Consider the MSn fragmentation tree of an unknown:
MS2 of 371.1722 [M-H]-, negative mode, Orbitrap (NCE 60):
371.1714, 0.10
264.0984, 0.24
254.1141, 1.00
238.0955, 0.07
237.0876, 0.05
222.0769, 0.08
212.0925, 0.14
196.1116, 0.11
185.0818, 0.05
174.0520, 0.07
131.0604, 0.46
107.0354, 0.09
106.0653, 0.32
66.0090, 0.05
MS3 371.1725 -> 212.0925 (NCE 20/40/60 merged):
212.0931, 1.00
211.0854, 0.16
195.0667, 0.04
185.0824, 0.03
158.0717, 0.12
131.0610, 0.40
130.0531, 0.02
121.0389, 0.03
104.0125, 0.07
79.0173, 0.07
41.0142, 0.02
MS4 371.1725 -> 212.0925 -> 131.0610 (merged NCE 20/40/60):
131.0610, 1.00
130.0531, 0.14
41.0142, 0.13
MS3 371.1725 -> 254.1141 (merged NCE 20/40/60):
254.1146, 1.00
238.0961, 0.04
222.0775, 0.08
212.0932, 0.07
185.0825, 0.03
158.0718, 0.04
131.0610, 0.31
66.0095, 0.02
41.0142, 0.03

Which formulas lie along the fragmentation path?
C20H19N8- -(C8H7N)-> C12H12N7-
Q: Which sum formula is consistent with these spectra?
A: C20H20N8
Q: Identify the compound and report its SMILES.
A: Cc1ccc(Nc2nc3c(N)nnc(N)c3nc2Nc2ccc(C)cc2)cc1
Q: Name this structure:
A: GNF-Pf-285
